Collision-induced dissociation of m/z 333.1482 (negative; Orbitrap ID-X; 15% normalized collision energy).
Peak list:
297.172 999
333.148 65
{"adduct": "[M+Cl]-", "formula": "C17H22N4O", "fragments": "297.172 C17H21N4O-", "rdbe": "9", "smiles": "O=C(NC1CCN(c2nc3ccccc3[nH]2)CC1)C1CCC1"}
